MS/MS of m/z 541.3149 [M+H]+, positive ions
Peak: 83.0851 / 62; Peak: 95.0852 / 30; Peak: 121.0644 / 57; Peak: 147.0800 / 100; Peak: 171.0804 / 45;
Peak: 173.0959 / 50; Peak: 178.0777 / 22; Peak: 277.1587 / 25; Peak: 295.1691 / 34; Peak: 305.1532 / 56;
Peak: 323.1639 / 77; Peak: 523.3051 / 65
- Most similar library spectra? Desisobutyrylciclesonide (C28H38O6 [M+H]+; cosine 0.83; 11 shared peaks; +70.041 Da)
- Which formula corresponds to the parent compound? C32H44O7
- Major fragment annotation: 523.3051 C32H43O6+, 323.1639 C21H23O3+, 147.0800 C10H11O+
- Sum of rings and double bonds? 11
- Annotated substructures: ester, ketone, alcohol, steroid-type tetracycle
- Please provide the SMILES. C1CCCCC1C1OC2CC3C4CCC5=CC(=O)C=CC5(C)C4C(O)CC3(C)C2(C(=O)COC(=O)C(C)C)O1
- Compound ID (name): Ciclesonide
- MS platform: Orbitrap ID-X, MSn scans merged into one pseudo-MS2
- Which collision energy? merged NCE 15/20/40/60
